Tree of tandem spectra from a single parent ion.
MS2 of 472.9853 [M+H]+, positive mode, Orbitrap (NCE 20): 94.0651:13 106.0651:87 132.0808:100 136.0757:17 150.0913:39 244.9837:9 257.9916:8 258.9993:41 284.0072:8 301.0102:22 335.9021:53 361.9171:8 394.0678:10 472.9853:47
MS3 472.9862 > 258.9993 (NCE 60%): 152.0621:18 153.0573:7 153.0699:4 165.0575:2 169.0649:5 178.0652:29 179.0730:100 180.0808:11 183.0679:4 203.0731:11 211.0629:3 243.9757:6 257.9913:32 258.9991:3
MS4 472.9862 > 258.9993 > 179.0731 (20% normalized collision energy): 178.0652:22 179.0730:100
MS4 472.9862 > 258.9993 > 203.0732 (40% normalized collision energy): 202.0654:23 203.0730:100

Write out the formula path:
C21H19Br2N2O+ -(C8H9BrNO)-> C13H10BrN+
Question: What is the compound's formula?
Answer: C21H18Br2N2O
Question: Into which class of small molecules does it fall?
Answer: Biphenyls and derivatives
Question: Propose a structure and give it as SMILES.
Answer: OC(CNc1ccccc1)Cn1c2ccc(Br)cc2c2cc(Br)ccc21
Question: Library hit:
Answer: P7C3
